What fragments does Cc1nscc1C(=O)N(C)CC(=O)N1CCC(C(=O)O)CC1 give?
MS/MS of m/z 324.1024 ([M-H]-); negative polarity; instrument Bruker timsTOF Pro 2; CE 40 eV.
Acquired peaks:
major [> 30 %]: 128.0715
moderate [5–30 %]: 196.0308	195.0240	181.0078	179.9999	128.0171	96.0457
minor [≤ 5 %]: 250.0652
